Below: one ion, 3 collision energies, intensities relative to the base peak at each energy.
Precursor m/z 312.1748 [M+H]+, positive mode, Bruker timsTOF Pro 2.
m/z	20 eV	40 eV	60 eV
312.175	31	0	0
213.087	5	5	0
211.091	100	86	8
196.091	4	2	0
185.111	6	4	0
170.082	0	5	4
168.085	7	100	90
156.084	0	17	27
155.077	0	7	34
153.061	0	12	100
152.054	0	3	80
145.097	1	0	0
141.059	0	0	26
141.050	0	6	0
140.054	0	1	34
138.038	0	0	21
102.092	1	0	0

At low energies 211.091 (C10H15N2OS+) dominates the spectrum; 153.061 (C8H11NS+) does so at high energies.
1. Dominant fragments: 211.091 C10H15N2OS+, 168.085 C9H14NS+, 156.084 C8H14NS+, 155.077 C8H13NS+, 153.061 C8H11NS+, 152.054 C8H10NS+, 140.054 C7H10NS+, 138.038 C7H8NS+
2. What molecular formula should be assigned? C15H25N3O2S
3. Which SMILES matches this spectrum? CC(C)(C)c1csc(CCNC(=O)NCC2CCOC2)n1
